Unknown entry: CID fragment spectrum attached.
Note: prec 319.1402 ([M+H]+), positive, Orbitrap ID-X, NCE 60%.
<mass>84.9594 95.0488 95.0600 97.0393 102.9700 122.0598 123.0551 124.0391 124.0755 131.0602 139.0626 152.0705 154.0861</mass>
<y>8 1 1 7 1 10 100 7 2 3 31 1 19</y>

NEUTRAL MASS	318.1328
FRAGMENTS	154.0861 C8H12NO2+; 139.0626 C7H9NO2+; 123.0551 C6H7N2O+; 122.0598 C7H8NO+; 97.0393 C4H5N2O+
FORMULA	C15H18N4O4
RDBE	9
SMILES	COc1ccc(NC(=O)NCCn2ncccc2=O)c(OC)c1
